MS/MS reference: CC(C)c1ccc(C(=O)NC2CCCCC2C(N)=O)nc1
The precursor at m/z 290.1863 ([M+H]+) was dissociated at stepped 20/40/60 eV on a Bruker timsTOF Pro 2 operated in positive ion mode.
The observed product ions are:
Peak m/z	intensity [%]	label
77.039	6	C6H5+
79.055	20	C6H7+
81.071	45	C6H9+
91.055	3	C7H7+
93.070	3	C7H9+
109.065	95	C7H9O+
120.081	13	C8H10N+
132.069	2	C8H8N2+
147.092	7	C9H11N2+
148.076	4	C9H10NO+
165.103	16	C9H13N2O+
273.160	100	C16H21N2O2+
290.187	4	C16H24N3O2+
